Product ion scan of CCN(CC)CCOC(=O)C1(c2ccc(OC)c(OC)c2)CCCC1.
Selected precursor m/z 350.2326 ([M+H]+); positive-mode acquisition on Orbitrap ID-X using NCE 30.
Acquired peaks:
m/z | 100.112 | 151.076 | 205.122 | 277.144 | 350.233
rel. int. | 480 | 24 | 1000 | 87 | 173
